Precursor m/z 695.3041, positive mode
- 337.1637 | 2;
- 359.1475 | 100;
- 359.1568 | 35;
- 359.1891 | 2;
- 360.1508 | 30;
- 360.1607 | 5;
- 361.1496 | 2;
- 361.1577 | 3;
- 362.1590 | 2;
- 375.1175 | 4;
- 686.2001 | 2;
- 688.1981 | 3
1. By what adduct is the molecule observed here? [2M+Na]+
2. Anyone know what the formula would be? C19H20N4O2
3. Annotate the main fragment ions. 359.1475 C19H20N4NaO2+
4. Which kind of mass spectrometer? Bruker timsTOF Pro 2
5. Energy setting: 20 eV
6. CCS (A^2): 241.4
